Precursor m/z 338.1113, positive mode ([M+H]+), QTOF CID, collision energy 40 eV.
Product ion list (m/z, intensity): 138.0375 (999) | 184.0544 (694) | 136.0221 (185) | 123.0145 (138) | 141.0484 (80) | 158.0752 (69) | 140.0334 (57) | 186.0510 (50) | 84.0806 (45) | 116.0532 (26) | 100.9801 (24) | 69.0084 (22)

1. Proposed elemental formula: C14H19N5OS2
2. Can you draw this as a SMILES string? CCCCc1nnc(NC(=O)NC(c2nccs2)C2CC2)s1
